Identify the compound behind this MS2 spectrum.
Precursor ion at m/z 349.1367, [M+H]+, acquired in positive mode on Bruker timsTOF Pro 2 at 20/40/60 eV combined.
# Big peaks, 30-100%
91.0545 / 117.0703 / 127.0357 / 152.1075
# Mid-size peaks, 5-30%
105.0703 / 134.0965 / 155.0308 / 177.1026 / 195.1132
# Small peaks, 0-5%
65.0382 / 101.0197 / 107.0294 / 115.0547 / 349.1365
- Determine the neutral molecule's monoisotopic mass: 348.1285
- Give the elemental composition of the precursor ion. C18H19F2N2O3+
- What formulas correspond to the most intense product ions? 195.1132 C10H15N2O2+; 152.1075 C9H14NO+; 127.0357 C7H5F2+; 117.0703 C9H9+; 91.0545 C7H7+
- What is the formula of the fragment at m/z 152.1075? C9H14NO+
- Going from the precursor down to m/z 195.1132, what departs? C8H4F2O
- Which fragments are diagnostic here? 91.0545 = benzyl/tropylium
- What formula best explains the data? C18H18F2N2O3
- Sum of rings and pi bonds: 10
- Anyone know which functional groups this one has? alcohol, urea, benzene ring, aryl fluoride
- Resolved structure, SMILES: O=C(NC(CO)Cc1ccccc1)NC1COc2cc(F)cc(F)c21
